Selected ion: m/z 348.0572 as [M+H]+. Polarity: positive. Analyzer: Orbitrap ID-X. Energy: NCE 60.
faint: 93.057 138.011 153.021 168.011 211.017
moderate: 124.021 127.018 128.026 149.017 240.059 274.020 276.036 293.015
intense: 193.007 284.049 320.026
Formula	C16H14ClN3O2S
Smiles	CCOC(=O)c1sc2ncnc(Nc3ccc(Cl)cc3)c2c1C
